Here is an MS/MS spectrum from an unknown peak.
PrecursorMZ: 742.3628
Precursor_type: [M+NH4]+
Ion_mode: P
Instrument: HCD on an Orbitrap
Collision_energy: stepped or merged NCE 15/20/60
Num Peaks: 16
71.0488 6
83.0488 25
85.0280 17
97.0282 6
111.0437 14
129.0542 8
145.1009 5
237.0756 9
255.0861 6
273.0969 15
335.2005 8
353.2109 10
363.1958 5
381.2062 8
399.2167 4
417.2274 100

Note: [M+NH4]+ assumed; M = 742.3628 - 18.0338 = 724.3290 Da.
Of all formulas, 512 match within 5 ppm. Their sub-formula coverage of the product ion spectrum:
C43H45N6O3P -0.1 ppm, 100%
C33H44N10O9 -0.4 ppm, 100%
C36H52O15 -2.3 ppm, 98%
Result: C36H52O15 (-2.3 ppm, RDBE 11). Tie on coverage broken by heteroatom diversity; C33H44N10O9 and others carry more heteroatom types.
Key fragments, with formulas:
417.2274 C24H33O6+, loss of C12H23NO9
273.0969 C12H17O7+, loss of C24H39NO8
111.0437 C6H7O2+, loss of C30H49NO13
85.0280 C4H5O2+, loss of C32H51NO13
83.0488 C5H7O+, loss of C31H49NO14
Assign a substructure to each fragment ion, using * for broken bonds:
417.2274 *OC1CCC2(C=O)C3CCC4(C)C(c5ccc(=O)oc5)CCC4(O)C3CCC2(O)C1
111.0437 *C(*)c1ccc(=O)oc1
Biosynthetic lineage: Terpenoids > Steroids > Bufadienolides
On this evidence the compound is Hellebrin (C36H52O15), SMILES CC1OC(OC2CCC3(C=O)C4CCC5(C)C(c6ccc(=O)oc6)CCC5(O)C4CCC3(O)C2)C(O)C(O)C1OC1OC(CO)C(O)C(O)C1O.
